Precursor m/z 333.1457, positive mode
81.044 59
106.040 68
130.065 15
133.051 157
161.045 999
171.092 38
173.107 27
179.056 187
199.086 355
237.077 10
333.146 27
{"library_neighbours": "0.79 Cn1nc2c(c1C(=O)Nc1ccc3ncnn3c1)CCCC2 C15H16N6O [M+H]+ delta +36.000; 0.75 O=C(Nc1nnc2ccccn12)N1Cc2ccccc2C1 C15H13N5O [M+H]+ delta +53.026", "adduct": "[M+H]+", "candidate_formulas": "C14H21FN2O6 (+0.2 ppm), C18H16N6O (-0.4 ppm), C17H26ClFOS (+2.2 ppm), C8H22F2N8S2 (+2.2 ppm), C15H22F2N2O2S (+4.3 ppm); 30 CHNOPSFCl formulas within 5 ppm", "formula": "C18H16N6O", "precursor_ion": "C18H17N6O+", "smiles": "Cc1cc(C)n(-c2ccc(C(=O)Nc3cn4cccnc4n3)cc2)n1", "name": "4-(3,5-dimethyl-1H-pyrazol-1-yl)-N-{imidazo[1,2-a]pyrimidin-2-yl}benzamide", "instrument": "Orbitrap ID-X", "collision_energy": "NCE 45"}
